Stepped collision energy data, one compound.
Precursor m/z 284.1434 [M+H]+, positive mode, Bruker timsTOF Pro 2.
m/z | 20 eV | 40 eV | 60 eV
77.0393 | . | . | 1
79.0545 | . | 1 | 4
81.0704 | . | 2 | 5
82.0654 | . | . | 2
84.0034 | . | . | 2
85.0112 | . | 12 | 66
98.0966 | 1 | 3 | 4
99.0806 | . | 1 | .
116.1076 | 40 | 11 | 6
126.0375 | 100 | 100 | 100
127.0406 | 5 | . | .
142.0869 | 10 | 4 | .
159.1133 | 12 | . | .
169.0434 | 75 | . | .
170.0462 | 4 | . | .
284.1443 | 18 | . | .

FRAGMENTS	169.0434 C7H9N2OS+, 159.1133 C7H15N2O2+, 126.0375 C6H8NS+, 116.1076 C6H14NO+
FORMULA	C13H21N3O2S
SMILES	Cc1nc(C(C)NC(=O)N2CCC(CO)CC2)cs1
